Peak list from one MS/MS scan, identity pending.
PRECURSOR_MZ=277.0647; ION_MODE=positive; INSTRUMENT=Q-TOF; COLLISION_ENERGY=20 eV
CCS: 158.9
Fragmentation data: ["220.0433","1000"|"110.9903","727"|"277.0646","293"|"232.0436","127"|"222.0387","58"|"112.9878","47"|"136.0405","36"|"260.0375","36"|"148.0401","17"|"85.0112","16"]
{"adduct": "[M+H]+", "formula": "C13H12N2O3S", "groups": "amide; benzene ring; thiophene", "smiles": "NC(=O)COc1cccc(NC(=O)c2ccsc2)c1"}
